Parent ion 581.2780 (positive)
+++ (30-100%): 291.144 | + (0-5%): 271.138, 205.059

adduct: [2M+H]+
neutral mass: 290.1354
formula: C12H17F3N4O
instrument: Bruker timsTOF Pro 2
collision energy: 20 eV
ccs: 238.4
